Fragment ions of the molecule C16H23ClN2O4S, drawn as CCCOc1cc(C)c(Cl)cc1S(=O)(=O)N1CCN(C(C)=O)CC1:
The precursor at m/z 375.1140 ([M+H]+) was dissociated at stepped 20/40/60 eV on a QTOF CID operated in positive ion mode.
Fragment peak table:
Intense (over 30%): 333.1039 [C14H22ClN2O3S+] / 87.0918 [C4H11N2+] / 188.9779 [C7H6ClO2S+] / 375.1140 [C16H24ClN2O4S+] / 85.0761 [C4H9N2+]. Moderate (5 to 30%): 160.9830 [C6H6ClOS+] / 291.0563 [C11H16ClN2O3S+].
CCS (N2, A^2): 188.4
